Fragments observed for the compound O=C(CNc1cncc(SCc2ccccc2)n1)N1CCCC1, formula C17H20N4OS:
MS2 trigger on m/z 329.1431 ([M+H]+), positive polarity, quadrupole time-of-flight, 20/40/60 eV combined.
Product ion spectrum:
72.0820 3
91.0548 42
112.0095 8
113.0172 3
140.0285 7
141.0363 23
169.0313 5
196.0880 7
197.0951 7
198.1025 3
230.0754 26
258.0700 8
296.1635 2
329.1438 100
CCS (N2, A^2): 184.9
